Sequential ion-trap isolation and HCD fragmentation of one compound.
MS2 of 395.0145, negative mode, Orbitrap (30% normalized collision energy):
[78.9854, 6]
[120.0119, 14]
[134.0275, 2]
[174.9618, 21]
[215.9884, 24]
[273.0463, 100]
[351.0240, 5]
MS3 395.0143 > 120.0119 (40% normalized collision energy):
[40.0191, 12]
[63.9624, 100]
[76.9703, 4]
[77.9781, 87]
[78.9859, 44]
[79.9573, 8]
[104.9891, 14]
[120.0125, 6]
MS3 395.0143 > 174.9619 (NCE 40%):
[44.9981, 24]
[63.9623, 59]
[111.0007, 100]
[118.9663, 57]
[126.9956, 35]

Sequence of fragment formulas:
C13H16ClN2O6S2- -(C10H10ClNO4S)-> C3H6NO2S-
C13H16ClN2O6S2- -(C7H12N2O4S)-> C6H4ClO2S-
adduct: [M-H]-
formula: C13H17ClN2O6S2
smiles: CS(=O)(=O)N1CCCN(S(=O)(=O)c2cc(Cl)cc(C(=O)O)c2)CC1
